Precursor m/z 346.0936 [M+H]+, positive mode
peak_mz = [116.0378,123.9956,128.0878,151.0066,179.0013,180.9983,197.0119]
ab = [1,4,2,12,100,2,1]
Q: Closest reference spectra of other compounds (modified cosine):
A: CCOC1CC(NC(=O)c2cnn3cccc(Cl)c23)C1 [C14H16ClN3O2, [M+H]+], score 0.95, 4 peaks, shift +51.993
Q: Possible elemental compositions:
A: C15H15ClF3N3O (+2.2 ppm), C15H12FN5O4 (-2.9 ppm), C12H22Cl2FN3OS (+5.4 ppm); 83 CHNOPSFCl formulas within 10 ppm
Q: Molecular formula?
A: C15H15ClF3N3O
Q: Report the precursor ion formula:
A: C15H16ClF3N3O+
Q: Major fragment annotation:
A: 179.0013 C8H4ClN2O+
Q: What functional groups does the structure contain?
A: amide, pyridine, pyrrolidine, pyrazole, trifluoromethyl, aryl chloride
Q: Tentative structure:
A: CC1(C)C(C(F)(F)F)CCN1C(=O)c1cc2cc(Cl)ccn2n1
Q: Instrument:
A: Bruker timsTOF Pro 2
Q: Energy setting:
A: 40 eV
Q: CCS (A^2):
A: 171.6
